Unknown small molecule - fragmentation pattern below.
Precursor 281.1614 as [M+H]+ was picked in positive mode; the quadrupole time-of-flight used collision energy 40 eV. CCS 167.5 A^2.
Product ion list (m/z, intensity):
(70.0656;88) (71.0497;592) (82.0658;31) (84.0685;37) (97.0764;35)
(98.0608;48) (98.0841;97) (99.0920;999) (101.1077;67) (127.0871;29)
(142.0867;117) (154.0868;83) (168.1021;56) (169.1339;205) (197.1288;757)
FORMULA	C13H20N4O3
SMILES	Cc1noc(CN2CCN(C(=O)C3CCCO3)CC2)n1
